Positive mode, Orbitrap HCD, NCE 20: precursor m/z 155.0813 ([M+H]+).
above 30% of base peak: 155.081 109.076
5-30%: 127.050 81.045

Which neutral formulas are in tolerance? C7H10N2O2 (-1.3 ppm)
Top-ranked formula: C7H10N2O2
Peak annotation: 127.050 C5H7N2O2+; 109.076 C6H9N2+; 81.045 C4H5N2+
What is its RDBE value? 4
Structure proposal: CCn1cc(CC(=O)O)cn1
